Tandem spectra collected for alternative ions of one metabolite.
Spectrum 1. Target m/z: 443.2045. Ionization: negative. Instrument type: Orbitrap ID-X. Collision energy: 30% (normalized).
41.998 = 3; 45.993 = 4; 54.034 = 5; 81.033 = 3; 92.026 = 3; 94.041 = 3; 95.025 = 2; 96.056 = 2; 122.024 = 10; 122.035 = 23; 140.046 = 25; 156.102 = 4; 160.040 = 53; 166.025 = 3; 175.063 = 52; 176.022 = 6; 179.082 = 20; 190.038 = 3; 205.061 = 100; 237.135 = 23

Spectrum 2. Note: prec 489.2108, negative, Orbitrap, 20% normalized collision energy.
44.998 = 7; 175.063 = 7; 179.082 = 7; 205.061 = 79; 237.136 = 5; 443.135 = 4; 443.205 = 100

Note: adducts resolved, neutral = 444.2118 from 443.2045 as [M-H]-, 444.2126 from 489.2108 as [M+HCOO]-.
1. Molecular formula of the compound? C21H28N6O5
2. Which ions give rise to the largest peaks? from the [M-H]- precursor, 237.135 C11H17N4O2-; 205.061 C10H9N2O3-; 175.063 C8H7N4O-; 160.040 C9H6NO2-; 122.035 C5H4N3O-
3. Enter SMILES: CCC(NC(=O)Nc1cnn(CC(=O)N2CC(C)OC(C)C2)c1)c1cccc([N+](=O)[O-])c1
